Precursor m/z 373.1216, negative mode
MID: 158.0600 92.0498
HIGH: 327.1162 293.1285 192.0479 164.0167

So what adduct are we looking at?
[M+HCOO]-
Calculate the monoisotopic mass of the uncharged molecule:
328.1245
Provide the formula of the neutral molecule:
C18H20N2O2S
Fragment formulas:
327.1162 C18H19N2O2S-; 192.0479 C10H10NOS-; 164.0167 C8H6NOS-; 92.0498 C6H6N-
Observed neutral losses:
CH2O2 (formic acid from the adduct) to 327.1162
Structure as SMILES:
Cc1ccc(NC(=O)CSCC(=O)Nc2ccccc2)c(C)c1
Instrument:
Orbitrap ID-X
Energy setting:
stepped or merged NCE 20/30/60
